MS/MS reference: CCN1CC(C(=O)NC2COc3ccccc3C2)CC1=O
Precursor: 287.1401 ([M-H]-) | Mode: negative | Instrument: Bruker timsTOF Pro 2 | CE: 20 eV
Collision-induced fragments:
strong (>30%): 155.082 287.140 181.099
medium (5-30%): 98.024 119.051 93.035 148.076
weak (<5%): 230.080 93.032
Ion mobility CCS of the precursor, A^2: 174.0
